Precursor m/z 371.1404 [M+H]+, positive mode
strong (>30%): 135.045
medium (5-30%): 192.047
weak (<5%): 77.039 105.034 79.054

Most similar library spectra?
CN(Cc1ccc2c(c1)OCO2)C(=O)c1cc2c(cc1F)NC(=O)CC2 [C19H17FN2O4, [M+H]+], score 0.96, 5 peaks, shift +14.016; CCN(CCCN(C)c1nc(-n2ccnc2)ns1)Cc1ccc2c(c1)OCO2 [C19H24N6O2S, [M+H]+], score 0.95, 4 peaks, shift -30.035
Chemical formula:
C20H19FN2O4
Write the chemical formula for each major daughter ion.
192.047 C10H7FNO2+
Which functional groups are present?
amide; lactam; benzene ring; aryl fluoride
Q: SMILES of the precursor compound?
CCN(Cc1ccc2c(c1)OCO2)C(=O)c1cc2c(cc1F)NC(=O)CC2
Which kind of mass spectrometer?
Bruker timsTOF Pro 2
Collision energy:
40 eV
Collision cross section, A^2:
188.7
